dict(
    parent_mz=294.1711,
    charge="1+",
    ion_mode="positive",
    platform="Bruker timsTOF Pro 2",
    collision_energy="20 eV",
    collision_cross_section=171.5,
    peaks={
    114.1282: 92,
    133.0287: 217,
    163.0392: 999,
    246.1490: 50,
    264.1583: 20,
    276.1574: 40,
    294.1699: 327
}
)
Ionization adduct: [M+H]+. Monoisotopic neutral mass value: 293.1627. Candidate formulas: C13H24FNO5 (-0.1 ppm), C9H20F5N5 (-0.2 ppm), C16H23NO4 (+3.8 ppm), C11H24ClN5O2 (+6.7 ppm), C11H21F2N5O2 (-8.6 ppm); 15 CHNOPSFCl formulas within 10 ppm. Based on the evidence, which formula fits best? C16H23NO4. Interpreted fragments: 276.1574 C16H22NO3+; 246.1490 C15H20NO2+; 163.0392 C9H7O3+; 133.0287 C8H5O2+; 114.1282 C7H16N+. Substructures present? amide; alcohol; benzene ring. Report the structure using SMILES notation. CCC(CC)(CO)CNC(=O)c1ccc2c(c1)COCO2. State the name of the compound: N-(2,2-diethyl-3-hydroxypropyl)-2,4-dihydro-1,3-benzodioxine-6-carboxamide.
